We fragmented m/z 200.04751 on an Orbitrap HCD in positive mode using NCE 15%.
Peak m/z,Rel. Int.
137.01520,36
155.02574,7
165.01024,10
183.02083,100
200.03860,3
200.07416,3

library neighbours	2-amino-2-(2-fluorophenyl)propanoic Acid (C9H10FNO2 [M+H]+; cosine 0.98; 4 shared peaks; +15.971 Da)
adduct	[M+H]+
neutral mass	199.0400
candidate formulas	C9H10ClNO2 (+1.1 ppm), C5H11FNO4P (-3.7 ppm), C7H6FN3O3 (+4.6 ppm); 5 CHNOPSFCl formulas within 5 ppm
formula	C9H10ClNO2
fragments	183.02083 C9H8ClO2+, 165.01024 C9H6ClO+, 155.02574 C8H8ClO+, 137.01520 C8H6Cl+
smiles	c1cc(C(C)(N)C(=O)O)ccc1Cl
